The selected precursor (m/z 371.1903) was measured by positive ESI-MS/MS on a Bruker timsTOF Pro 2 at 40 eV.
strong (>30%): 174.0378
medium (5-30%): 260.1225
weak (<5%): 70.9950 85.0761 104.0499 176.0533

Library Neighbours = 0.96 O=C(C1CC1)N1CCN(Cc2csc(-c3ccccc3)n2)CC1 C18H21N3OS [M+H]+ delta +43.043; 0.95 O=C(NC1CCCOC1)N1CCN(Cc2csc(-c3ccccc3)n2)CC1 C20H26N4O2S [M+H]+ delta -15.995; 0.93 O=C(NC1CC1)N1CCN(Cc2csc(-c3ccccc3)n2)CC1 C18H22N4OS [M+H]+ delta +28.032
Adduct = [M+H]+
Neutral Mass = 370.1827
Candidate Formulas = C20H26N4OS (+0.8 ppm), C17H24F6N2 (-3.6 ppm), C18H31N2O2PS (-3.7 ppm), C17H24F2N4O3 (+3.7 ppm), C23H22N4O (+9.9 ppm); 62 CHNOPSFCl formulas within 10 ppm
Formula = C20H26N4OS
Fragments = 260.1225 C14H18N3S+; 174.0378 C10H8NS+
Smiles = O=C(NC1CCCC1)N1CCN(Cc2csc(-c3ccccc3)n2)CC1
